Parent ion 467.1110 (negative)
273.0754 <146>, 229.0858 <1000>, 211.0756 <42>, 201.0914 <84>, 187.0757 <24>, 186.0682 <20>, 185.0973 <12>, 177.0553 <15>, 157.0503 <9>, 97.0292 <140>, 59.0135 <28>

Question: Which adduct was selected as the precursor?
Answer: [M+Cl]-
Question: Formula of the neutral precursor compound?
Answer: C22H24O9
Question: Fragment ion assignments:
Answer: 211.0756 C14H11O2-; 201.0914 C13H13O2-; 97.0292 C5H5O2-
Question: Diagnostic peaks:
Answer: 59.0135 = acetate or sugar cross-ring ion
Question: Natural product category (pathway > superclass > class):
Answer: Terpenoids; Sesquiterpenoids; Guaiane sesquiterpenoids
Question: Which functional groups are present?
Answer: ester, lactone, ketone, alcohol, epoxide
Question: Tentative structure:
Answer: CC1=C2C(=O)C3OC3(C)C2C2OC(=O)C(=C)C2C(OC(=O)C(=CC)COC(C)=O)C1O
Question: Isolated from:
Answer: Lasiolaena santosii
Question: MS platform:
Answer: Orbitrap ID-X
Question: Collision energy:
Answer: NCE 20%
